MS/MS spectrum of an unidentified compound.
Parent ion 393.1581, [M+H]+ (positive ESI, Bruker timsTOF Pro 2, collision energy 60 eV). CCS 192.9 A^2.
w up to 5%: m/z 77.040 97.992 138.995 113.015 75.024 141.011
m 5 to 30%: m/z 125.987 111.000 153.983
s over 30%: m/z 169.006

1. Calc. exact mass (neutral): 392.1503
2. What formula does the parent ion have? C20H26ClN2O4+
3. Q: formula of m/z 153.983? C7H3ClO2+
4. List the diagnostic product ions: 77.040 = phenyl
5. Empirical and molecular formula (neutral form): C20H25ClN2O4
6. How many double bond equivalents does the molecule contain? 9
7. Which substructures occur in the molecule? amide; methoxy; benzene ring; piperidine; pyrrolidine; aryl chloride
8. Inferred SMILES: COc1cc(Cl)ccc1C(=O)N1CCC2(CC1)CN(C(C)=O)C1COCC12
